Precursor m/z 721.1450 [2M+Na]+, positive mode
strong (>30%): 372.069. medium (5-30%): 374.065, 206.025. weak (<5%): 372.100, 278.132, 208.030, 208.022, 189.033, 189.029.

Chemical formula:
C17H16FNO4S
Compound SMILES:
CC(NC(=O)c1cc2c(s1)CCOC2)(C(=O)O)c1ccc(F)cc1
Proposed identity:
2-(4-fluorophenyl)-2-({4H,6H,7H-thieno[3,2-c]pyran-2-yl}formamido)propanoic acid
Instrument:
Bruker timsTOF Pro 2
CE:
stepped 20/40/60 eV
CCS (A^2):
261.8
